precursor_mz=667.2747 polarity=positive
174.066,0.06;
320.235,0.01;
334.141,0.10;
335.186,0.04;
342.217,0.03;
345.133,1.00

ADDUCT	[2M+Na]+
FORMULA	C18H18N4O2
RDBE	12
SMILES	N#Cc1ccccc1N1CCCN(C(=O)c2ccc(O)nc2)CC1
INSTRUMENT	Bruker timsTOF Pro 2
COLLISION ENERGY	20/40/60 eV combined
CCS	254.8
